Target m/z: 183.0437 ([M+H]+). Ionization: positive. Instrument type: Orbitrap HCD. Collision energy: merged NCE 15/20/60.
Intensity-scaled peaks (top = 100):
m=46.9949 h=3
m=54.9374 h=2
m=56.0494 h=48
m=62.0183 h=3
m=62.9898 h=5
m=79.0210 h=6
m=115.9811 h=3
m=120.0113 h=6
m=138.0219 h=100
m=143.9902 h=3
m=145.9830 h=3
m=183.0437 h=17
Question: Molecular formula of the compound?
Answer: C4H10N2O4S
Question: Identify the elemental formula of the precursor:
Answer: C4H11N2O4S+
Question: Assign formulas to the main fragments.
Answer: 138.0219 C3H8NO3S+, 120.0113 C3H6NO2S+, 62.9898 CH3OS+, 56.0494 C3H6N+, 46.9949 CH3S+
Question: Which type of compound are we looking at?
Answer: Organic sulfonic acids and derivatives / Organosulfonic acids and derivatives
Question: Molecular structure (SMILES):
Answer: NC(=O)CNCCS(=O)(=O)O
